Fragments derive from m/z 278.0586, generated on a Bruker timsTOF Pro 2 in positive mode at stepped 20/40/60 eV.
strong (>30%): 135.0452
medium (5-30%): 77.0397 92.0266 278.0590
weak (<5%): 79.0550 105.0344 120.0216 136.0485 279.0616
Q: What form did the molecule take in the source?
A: [M+H]+
Q: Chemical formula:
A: C14H12ClNO3
Q: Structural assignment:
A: c1cccc(OC)c1C(=O)Nc1ccc(O)c(Cl)c1
Q: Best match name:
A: N-(3-chloro-4-hydroxyphenyl)-2-methoxybenzamide
